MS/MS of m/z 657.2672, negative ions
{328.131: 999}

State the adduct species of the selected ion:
[2M-H]-
Formula:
C17H19N3O4
Instrument:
Bruker timsTOF Pro 2
Which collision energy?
20 eV
CCS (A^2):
259.0
